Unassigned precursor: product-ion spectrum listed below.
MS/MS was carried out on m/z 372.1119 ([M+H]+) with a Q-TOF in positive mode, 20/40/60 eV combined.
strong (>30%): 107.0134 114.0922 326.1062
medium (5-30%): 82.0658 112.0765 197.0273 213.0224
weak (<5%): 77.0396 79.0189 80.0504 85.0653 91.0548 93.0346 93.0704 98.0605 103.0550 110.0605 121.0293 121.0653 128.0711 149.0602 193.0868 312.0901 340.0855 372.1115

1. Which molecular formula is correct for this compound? C16H21NO7S
2. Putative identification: 1-(3,4-dihydro-2H-1,5-benzodioxepine-6-sulfonyl)-2-(methoxymethyl)pyrrolidine-2-carboxylic acid
3. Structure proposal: COCC1(C(=O)O)CCCN1S(=O)(=O)c1cccc2c1OCCCO2
